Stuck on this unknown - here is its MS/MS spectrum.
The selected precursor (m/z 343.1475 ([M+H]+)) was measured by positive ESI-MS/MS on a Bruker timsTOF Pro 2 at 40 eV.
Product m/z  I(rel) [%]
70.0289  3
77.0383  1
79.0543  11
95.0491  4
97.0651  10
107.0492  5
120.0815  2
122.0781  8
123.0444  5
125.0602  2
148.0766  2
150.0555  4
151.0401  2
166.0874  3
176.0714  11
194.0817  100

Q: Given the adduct [M+H]+, what is the neutral mass? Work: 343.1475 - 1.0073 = 342.1402 Da.
At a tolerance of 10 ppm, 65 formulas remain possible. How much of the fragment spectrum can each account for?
C11H18N8O5 +0.6 ppm, 100%
C9H20F2N8O2S +1.2 ppm, 100%
C16H20F2N2O4 +3.2 ppm, 100%
No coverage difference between C16H20F2N2O4 and C11H18N8O5 was observed; formula = C16H20F2N2O4 (+3.2 ppm, RDBE 7).
How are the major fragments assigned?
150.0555 C8H8NO2+, loss of C8H13F2NO2
123.0444 C7H7O2+, loss of C9H14F2N2O2
122.0781 C5H10F2N+, loss of C11H11NO4
107.0492 C7H7O+, loss of C9H14F2N2O3
97.0651 C6H9O+, loss of C10H12F2N2O3
95.0491 C6H7O+, loss of C10H14F2N2O3
79.0543 C6H7+, loss of C10H14F2N2O4
ID: CC(C(=O)N1CC(CC(F)F)C1)N1C(=O)C2C3CCC(O3)C2C1=O  FORMULA: C16H20F2N2O4
